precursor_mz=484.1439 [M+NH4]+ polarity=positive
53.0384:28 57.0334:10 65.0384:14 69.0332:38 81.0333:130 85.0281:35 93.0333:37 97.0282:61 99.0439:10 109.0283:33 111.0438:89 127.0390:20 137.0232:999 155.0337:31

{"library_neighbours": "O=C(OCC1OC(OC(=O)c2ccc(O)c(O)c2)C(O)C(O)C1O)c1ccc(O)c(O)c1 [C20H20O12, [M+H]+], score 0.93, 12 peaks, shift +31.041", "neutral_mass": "466.1111", "formula": "C21H22O12", "groups": "carboxylic acid; ester; phenol; alcohol; methoxy; glycoside; benzene ring", "smiles": "COc1cc(C(=O)O)ccc1OC1OC(COC(=O)c2ccc(O)c(O)c2)C(O)C(O)C1O", "instrument": "Orbitrap ID-X", "collision_energy": "60% (normalized)"}
